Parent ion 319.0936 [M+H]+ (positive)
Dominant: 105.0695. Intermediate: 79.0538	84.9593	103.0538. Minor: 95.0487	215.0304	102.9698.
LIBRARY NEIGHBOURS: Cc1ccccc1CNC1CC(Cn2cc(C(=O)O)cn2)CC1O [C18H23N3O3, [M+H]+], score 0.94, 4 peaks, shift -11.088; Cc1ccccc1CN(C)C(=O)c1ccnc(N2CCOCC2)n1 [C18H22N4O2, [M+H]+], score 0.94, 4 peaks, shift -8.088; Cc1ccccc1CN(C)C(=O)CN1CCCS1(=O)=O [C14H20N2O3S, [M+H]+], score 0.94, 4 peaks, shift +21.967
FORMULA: C16H18N2OS2
FRAGMENTS: 105.0695 C8H9+, 103.0538 C8H7+, 79.0538 C6H7+
GROUPS: thioether, benzene ring, pyrimidine
SMILES: CSc1nc2c(c(=O)n1CCc1ccccc1)SC(C)C2
INSTRUMENT: Orbitrap ID-X
COLLISION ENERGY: NCE 60
